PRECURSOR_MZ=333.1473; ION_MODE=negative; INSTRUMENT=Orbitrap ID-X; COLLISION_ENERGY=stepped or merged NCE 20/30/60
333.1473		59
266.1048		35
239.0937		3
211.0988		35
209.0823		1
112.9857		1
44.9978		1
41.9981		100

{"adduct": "[M-H]-", "formula": "C18H18N6O", "precursor_ion": "C18H17N6O-", "groups": "pyridine, pyrimidine", "smiles": "c1cncc(-c2nc3c(c(NCc4nc(C5CC5)no4)n2)CCC3)c1"}
